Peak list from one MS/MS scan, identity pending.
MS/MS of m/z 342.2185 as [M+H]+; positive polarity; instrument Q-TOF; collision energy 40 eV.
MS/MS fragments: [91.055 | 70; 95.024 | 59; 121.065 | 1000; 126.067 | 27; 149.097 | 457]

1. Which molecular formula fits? C20H27N3O2
2. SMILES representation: COc1ccc(CC(C)N(C)C(=O)c2ccnn2C2CCCC2)cc1
